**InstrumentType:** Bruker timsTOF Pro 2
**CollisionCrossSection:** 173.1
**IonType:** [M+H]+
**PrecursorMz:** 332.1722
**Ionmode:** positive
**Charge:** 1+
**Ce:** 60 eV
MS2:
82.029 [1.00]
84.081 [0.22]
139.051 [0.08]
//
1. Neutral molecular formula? C16H21N5O3
2. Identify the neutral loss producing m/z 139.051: C10H15N3O
3. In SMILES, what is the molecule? Cc1cnn(C2CCCN(C(=O)Cn3ccc(=O)n(C)c3=O)C2)c1
